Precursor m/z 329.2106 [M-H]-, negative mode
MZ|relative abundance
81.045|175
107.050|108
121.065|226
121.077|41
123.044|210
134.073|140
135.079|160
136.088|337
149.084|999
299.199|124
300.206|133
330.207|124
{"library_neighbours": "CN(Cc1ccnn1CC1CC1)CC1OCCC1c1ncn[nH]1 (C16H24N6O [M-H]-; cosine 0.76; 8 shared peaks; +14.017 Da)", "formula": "C17H26N6O", "precursor_ion": "C17H25N6O-", "groups": "tertiary amine, pyrazole", "smiles": "Cc1n[nH]c(C2CCOC2CN(C)Cc2ccnn2CC2CC2)n1", "instrument": "Bruker timsTOF Pro 2", "collision_energy": "40 eV", "ccs": "192.7"}
